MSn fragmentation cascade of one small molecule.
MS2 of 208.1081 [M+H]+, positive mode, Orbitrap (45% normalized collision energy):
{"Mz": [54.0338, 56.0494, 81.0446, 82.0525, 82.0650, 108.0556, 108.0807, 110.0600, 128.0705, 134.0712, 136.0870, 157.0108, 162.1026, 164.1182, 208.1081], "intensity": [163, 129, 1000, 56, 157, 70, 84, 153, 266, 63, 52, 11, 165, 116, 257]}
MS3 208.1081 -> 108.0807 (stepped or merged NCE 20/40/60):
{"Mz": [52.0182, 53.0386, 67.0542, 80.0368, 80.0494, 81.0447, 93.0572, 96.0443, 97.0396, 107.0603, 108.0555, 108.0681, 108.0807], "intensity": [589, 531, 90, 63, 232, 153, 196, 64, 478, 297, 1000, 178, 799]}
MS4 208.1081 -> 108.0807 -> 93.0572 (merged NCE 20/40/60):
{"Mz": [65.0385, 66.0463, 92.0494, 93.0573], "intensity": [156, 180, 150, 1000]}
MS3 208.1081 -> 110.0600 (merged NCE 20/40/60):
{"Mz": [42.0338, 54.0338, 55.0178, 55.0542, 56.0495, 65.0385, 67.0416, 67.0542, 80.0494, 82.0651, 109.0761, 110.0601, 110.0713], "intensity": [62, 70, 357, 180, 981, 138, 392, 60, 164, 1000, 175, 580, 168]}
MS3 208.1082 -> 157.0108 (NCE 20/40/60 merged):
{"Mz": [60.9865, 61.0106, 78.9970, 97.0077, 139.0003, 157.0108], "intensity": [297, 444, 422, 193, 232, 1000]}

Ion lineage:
C10H14N3O2+ -(C4H6N2O)-> C6H8NO+
Formula	C10H13N3O2
Smiles	O=C(O)C1CCCN(c2cnccn2)C1
